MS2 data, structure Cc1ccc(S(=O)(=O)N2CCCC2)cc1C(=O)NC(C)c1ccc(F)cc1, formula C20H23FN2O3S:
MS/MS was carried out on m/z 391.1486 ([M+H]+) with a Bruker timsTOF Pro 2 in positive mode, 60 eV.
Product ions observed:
Major [over 30%]: 103.0545 [C8H7+] / 123.0609 [C8H8F+] | Moderate [5 to 30%]: 70.0654 [C4H8N+] / 77.0387 [C6H5+] / 89.0388 [C7H5+] / 106.0653 [C7H8N+] / 117.0338 [C8H5O+] | Minor [up to 5%]: 79.0542 [C6H7+] / 97.0450 [C6H6F+] / 102.0460 [C8H6+] / 121.0448 [C8H6F+] / 134.0606
Collision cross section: 197.7
